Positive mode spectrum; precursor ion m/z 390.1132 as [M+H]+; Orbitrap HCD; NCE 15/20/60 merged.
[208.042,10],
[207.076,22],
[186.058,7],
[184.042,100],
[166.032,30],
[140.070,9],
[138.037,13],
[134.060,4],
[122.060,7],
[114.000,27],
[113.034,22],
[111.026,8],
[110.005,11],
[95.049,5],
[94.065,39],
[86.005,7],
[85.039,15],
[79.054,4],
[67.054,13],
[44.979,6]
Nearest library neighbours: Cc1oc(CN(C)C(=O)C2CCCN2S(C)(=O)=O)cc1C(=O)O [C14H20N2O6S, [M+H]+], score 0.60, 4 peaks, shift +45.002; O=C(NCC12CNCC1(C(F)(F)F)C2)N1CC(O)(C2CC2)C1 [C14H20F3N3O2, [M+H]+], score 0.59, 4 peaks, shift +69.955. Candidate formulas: C11H25ClN5O4PS (+1.5 ppm), C14H22ClF2NO7 (+1.6 ppm), C9H18F6N5O3P (+2.0 ppm), C18H19F4NO2S (-3.4 ppm), C18H19N3O5S (+3.6 ppm); 70 CHNOPSFCl formulas within 5 ppm. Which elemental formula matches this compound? C18H19N3O5S. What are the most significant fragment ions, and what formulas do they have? 184.042 C8H10NO2S+; 166.032 C8H8NOS+; 94.065 C6H8N+. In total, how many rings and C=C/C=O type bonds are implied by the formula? 11. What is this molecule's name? Cefprozil. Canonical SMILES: O=C(O)C1=C(C=CC)CSC2C(NC(=O)C(N)c3ccc(O)cc3)C(=O)N12.
